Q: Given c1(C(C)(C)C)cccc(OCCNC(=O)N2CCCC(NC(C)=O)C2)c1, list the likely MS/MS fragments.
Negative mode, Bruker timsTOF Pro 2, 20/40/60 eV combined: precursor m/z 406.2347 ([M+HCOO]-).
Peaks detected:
#1 133.0652(6.8) = C9H9O-
#2 134.0727(4.1) = C7H8N3-
#3 141.1030(8.0) = C7H13N2O-
#4 149.0973(100.0) = C10H13O-
#5 210.1249(3.1) = C10H16N3O2-
#6 360.2303(62.7) = C20H30N3O3-
#7 406.2347(6.6)
CCS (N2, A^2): 205.7
